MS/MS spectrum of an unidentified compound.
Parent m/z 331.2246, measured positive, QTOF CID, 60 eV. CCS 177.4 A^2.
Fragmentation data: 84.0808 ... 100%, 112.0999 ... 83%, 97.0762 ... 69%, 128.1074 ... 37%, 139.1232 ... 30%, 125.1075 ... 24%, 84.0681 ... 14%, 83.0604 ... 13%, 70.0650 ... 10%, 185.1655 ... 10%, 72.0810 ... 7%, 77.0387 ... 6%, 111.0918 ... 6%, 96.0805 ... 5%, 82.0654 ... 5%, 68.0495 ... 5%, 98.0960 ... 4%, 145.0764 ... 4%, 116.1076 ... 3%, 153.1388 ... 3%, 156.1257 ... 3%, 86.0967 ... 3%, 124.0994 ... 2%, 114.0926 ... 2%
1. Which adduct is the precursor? [M+H]+
2. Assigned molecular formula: C17H26N6O
3. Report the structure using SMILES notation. CCC(CO)N1CCN(C(C)c2nnnn2-c2ccccc2)CC1
